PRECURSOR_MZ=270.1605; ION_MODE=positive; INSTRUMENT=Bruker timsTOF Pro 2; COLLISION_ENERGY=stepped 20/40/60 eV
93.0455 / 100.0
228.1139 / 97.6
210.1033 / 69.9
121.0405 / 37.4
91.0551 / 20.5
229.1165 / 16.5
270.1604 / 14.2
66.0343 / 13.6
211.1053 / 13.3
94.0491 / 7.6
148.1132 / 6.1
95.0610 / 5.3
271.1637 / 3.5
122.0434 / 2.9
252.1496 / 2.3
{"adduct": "[M+H]+", "formula": "C16H19N3O", "fragments": "228.1139 C13H14N3O+; 210.1033 C13H12N3+; 121.0405 C6H5N2O+; 93.0455 C5H5N2+; 91.0551 C7H7+", "neutral_losses": "C3H6 (propene) to 228.1139", "name": "5-methyl-N-(2-methylphenyl)-N-(propan-2-yl)pyrazine-2-carboxamide", "smiles": "Cc1cnc(C(=O)N(c2ccccc2C)C(C)C)cn1"}
